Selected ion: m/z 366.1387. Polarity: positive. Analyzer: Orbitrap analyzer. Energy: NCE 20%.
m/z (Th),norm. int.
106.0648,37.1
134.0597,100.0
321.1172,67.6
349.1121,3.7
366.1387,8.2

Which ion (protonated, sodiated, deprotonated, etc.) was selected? [M+H]+
Neutral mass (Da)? 365.1310
Which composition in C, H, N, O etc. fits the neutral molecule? C19H19N5OS
Can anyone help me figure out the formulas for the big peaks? 349.1121 C19H17N4OS+, 321.1172 C18H17N4S+, 134.0597 C8H8NO+, 106.0648 C7H8N+
Detected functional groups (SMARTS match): amide, nitrile, thioether, benzene ring, pyridine
Elucidated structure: n1c(SC(C(N)=O)c2ccccc2)c(C#N)c(CC)c(C#N)c1N(C)C
